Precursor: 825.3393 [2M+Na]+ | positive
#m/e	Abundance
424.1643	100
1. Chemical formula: C24H23N3O3
2. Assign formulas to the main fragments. 424.1643 C24H23N3NaO3+
3. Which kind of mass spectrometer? Bruker timsTOF Pro 2
4. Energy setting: 60 eV
5. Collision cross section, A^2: 284.6
